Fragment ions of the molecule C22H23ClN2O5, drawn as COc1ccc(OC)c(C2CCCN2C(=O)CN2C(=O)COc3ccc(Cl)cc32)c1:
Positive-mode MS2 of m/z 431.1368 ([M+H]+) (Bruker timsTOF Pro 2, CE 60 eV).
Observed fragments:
77.040 (39, C6H5+), 91.055 (32, C7H7+), 111.001 (55, C6H4Cl+), 113.016 (88, C6H6Cl+), 121.066 (107, C8H9O+), 137.061 (43, C8H9O2+), 140.027 (38, C7H7ClN+), 141.011 (436, C7H6ClO+), 145.066 (37, C10H9O+), 149.060 (27, C9H9O2+), 159.081 (32, C11H11O+), 160.089 (80), 161.061 (76, C10H9O2+), 168.022 (999, C8H7ClNO+), 176.084 (82), 191.108 (130, C12H15O2+), 196.017 (67, C9H7ClNO2+)
